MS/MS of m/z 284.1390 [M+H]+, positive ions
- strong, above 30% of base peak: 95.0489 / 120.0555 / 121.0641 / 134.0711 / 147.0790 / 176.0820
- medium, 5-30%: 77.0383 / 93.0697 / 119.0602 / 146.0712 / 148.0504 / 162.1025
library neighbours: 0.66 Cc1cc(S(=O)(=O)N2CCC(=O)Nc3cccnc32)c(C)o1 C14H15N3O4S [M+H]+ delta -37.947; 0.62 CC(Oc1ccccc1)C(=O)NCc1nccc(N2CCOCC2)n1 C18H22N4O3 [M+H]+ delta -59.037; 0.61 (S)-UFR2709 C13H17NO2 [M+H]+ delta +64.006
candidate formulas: C8H21N5O4S (+1.1 ppm), C16H17N3O2 (-1.2 ppm), C7H19FN7O2P (-1.6 ppm); 11 CHNOPSFCl formulas within 5 ppm
formula: C16H17N3O2
fragments: 176.0820 C9H10N3O+, 134.0711 C7H8N3+, 121.0641 C8H9O+, 120.0555 C6H6N3+, 95.0489 C6H7O+
diagnostic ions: 77.0383 = phenyl
smiles: CC(Oc1ccccc1)C(=O)Nc1nccnc1C1CC1
instrument: Orbitrap ID-X
collision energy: NCE 60
